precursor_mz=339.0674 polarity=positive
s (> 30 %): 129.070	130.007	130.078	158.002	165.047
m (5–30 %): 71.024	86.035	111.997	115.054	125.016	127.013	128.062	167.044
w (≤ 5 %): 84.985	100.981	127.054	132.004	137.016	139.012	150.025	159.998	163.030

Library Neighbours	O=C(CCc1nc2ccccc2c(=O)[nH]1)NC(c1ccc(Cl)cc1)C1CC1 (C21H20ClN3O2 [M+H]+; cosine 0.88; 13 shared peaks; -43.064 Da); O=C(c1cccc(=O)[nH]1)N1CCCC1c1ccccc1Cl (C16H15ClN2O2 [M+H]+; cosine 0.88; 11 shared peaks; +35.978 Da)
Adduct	[M+H]+
Candidate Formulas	C14H15ClN4O2S (-0.9 ppm), C22H11ClN2 (-2.8 ppm), C11H15FN2O7S (+5.1 ppm), C14H12ClFN4O3 (+5.7 ppm); 117 CHNOPSFCl formulas within 10 ppm
Formula	C14H15ClN4O2S
Smiles	O=C(CSc1n[nH]c(=O)[nH]1)NC1CC(c2cccc(Cl)c2)C1
Instrument	Bruker timsTOF Pro 2
Collision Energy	40 eV
Ccs	190.7
